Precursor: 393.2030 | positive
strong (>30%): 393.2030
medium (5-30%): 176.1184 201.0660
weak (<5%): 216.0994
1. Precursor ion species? [M+H]+
2. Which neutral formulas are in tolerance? C21H24N6O2 (-0.9 ppm), C12H26FN10O2P (-1.2 ppm), C14H29FN8S2 (+4.2 ppm); 47 CHNOPSFCl formulas within 5 ppm
3. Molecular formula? C21H24N6O2
4. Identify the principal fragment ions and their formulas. 201.0660 C11H9N2O2+, 176.1184 C10H14N3+
5. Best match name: 4-(5-methyl-2-oxo-2,3-dihydro-1H-imidazol-1-yl)-N-[1-(6-methylpyridazin-3-yl)piperidin-3-yl]benzamide
6. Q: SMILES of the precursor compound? Cc1ccc(N2CCCC(NC(=O)c3ccc(-n4c(C)c[nH]c4=O)cc3)C2)nn1
7. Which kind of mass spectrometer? Orbitrap ID-X
8. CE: NCE 20%
